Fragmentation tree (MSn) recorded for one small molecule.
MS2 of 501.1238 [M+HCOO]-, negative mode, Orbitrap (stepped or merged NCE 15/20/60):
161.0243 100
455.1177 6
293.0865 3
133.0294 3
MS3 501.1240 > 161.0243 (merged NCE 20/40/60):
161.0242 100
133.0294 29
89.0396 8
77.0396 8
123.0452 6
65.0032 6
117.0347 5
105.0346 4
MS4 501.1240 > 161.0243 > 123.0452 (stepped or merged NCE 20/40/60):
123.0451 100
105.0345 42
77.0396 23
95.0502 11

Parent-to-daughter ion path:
C21H25O14- -(C12H20O11)-> C9H5O3-
Question: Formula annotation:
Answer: C20H24O12
Question: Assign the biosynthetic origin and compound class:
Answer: Shikimates and Phenylpropanoids / Coumarins
Question: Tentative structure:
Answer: c1(OC2OC(COC3OCC(O)(CO)C3O)C(O)C(O)C2O)ccc2ccc(=O)oc2c1
Question: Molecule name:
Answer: apiosylskimmin
